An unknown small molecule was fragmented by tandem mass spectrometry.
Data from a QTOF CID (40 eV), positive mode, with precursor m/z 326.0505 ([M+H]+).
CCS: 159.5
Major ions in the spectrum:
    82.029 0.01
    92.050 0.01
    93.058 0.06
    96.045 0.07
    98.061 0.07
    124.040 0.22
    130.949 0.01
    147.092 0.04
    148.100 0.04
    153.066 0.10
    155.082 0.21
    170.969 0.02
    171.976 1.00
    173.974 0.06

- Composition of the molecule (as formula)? C13H16BrN3O2
- Inferred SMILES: Cc1nc(C)c(C(=O)N(C)Cc2cc(Br)cn2C)o1
